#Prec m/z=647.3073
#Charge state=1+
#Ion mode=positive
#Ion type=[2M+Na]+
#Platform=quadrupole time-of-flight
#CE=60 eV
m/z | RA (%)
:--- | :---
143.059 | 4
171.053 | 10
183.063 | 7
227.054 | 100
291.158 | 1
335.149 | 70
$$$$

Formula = C17H20N4O2
Precursor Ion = C34H40N8NaO4+
Groups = ester; pyridine
Smiles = c1ncccc1Cn1cc(C(=O)OCC2CC3CCC2C3)nn1
Name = {bicyclo[2.2.1]heptan-2-yl}methyl 1-[(pyridin-3-yl)methyl]-1H-1,2,3-triazole-4-carboxylate
